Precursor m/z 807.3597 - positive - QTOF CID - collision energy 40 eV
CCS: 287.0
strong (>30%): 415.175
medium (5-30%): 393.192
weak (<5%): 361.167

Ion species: [2M+Na]+. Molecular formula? C22H24N4O3. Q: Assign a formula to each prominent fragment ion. 415.175 C22H24N4NaO3+. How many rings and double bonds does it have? 13.
